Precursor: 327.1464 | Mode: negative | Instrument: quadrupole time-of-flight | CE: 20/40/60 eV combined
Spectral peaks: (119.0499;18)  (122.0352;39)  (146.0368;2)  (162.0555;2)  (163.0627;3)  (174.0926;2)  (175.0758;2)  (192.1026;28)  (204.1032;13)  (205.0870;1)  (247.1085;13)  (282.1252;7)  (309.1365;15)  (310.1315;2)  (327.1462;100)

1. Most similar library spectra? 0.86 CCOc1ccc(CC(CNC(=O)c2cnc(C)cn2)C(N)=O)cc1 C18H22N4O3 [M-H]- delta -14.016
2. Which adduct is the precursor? [M-H]-
3. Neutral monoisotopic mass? 328.1535
4. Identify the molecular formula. C17H20N4O3
5. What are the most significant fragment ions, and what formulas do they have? 309.1365 C17H17N4O2-; 204.1032 C12H14NO2-; 192.1026 C11H14NO2-; 122.0352 C5H4N3O-; 119.0499 C8H7O-
6. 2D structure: CCOc1ccc(CC(CNC(=O)c2cnccn2)C(N)=O)cc1
